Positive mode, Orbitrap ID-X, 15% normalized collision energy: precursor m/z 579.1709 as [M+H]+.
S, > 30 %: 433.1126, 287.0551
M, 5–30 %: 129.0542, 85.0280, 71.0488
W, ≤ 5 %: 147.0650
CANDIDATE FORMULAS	C27H30O14 (+0.1 ppm), C27H34Cl2F2O7 (-2.3 ppm), C19H28FN8O10P (-2.4 ppm), C29H36ClO6PS (-3.9 ppm), C17H29ClF2N8O10 (-4.7 ppm); 397 CHNOPSFCl formulas within 5 ppm
FORMULA	C27H30O14
SMILES	CC1OC(Oc2cc(O)c3c(=O)c(OC4OC(C)C(O)C(O)C4O)c(-c4ccc(O)cc4)oc3c2)C(O)C(O)C1O
NAME	Kaempferitrin
REPORTED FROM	Arabidopsis thaliana, Chenopodiastrum murale, Justicia spicigera, Humulus lupulus and others
